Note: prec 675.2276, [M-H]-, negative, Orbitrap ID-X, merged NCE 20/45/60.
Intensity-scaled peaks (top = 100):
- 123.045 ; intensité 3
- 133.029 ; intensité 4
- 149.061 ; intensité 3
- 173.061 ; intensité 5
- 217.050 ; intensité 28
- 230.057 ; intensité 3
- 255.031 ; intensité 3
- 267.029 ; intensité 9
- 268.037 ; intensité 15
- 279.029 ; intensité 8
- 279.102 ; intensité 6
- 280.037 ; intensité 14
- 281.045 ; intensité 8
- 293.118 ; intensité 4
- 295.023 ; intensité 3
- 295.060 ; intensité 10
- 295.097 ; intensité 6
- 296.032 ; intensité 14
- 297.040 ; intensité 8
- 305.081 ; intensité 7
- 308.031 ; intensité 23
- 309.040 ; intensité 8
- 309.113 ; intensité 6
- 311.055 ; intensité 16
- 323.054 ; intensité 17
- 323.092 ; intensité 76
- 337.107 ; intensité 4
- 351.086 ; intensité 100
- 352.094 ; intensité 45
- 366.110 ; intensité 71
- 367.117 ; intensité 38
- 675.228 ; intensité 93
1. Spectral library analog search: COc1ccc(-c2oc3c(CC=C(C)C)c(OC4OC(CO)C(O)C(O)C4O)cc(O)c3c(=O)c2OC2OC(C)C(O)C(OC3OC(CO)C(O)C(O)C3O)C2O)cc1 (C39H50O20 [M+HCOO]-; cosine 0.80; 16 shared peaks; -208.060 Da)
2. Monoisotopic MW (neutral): 676.2367
3. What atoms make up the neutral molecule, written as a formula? C33H40O15
4. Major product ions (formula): 367.117 C21H19O6-; 366.110 C21H18O6-; 352.094 C20H16O6-; 351.086 C20H15O6-; 323.092 C19H15O5-; 323.054 C18H11O6-; 311.055 C17H11O6-; 308.031 C17H8O6-
5. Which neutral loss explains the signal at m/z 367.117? C12H20O9
6. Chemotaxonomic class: Flavonoids / Flavonoid glycosides
7. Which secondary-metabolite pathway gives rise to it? Shikimates and Phenylpropanoids > Flavonoids
8. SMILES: COc1ccc(-c2oc3c(CC=C(C)C)c(O)cc(O)c3c(=O)c2OC2OC(C)C(O)C(O)C2OC2OC(CO)C(O)C(O)C2O)cc1
9. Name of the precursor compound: Sagittatoside A
10. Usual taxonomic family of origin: Berberidaceae
